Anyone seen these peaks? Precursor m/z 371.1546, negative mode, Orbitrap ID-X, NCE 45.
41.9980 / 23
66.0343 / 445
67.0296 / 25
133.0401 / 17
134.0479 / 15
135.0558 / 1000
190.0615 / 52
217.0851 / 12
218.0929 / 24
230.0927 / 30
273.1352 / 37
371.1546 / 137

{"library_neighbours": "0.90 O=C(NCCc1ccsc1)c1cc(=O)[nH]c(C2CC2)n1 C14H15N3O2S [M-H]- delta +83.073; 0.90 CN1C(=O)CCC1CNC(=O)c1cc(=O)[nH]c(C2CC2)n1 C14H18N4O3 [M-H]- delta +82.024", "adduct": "[M-H]-", "neutral_mass": "372.1620", "formula": "C19H24N4O2S", "smiles": "O=C(NCC1CCN(Cc2cccs2)CC1)c1cc(=O)[nH]c(C2CC2)n1"}
